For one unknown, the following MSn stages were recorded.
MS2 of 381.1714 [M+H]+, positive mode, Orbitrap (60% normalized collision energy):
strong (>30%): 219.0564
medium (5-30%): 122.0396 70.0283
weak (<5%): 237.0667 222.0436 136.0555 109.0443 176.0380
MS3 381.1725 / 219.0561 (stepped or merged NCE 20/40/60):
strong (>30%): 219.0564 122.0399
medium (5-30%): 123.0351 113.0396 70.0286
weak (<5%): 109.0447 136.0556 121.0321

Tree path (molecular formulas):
C21H22FN4O2+, minus C10H14N2 gives C11H8FN2O2+
Q: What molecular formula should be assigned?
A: C21H21FN4O2
Q: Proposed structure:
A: COc1cn(-c2ccc(F)cc2)nc1C(=O)N1CCN(c2ccccc2)CC1
